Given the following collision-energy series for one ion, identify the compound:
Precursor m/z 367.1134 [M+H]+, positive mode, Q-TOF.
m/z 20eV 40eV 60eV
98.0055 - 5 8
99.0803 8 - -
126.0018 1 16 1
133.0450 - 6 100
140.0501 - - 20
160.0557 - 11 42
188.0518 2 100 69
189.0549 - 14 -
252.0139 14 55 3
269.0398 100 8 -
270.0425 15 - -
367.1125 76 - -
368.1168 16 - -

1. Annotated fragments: 269.0398 C11H10FN2O3S+, 252.0139 C11H7FNO3S+, 160.0557 C10H7FN+
2. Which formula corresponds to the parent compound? C17H19FN2O4S
3. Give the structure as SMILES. CC1(NS(=O)(=O)c2cccnc2Oc2ccc(F)cc2)CCOCC1
